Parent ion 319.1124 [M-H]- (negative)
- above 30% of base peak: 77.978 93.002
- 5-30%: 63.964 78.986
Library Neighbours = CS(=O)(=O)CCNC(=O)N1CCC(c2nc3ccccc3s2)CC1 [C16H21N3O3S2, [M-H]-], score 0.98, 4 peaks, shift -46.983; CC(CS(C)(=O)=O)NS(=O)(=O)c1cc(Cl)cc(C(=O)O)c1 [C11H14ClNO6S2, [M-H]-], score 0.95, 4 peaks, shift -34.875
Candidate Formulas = C14H14F2N6O (-0.1 ppm), C16H20N2O3S (+0.7 ppm), C14H22FO5P (+2.5 ppm), C19H16F4 (+2.7 ppm); 55 CHNOPSFCl formulas within 10 ppm
Formula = C16H20N2O3S
Groups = sulfone; urea; benzene ring
Smiles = CN(Cc1cccc2ccccc12)C(=O)NCCS(C)(=O)=O
Instrument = Bruker timsTOF Pro 2
Collision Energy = 60 eV
Ccs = 177.1
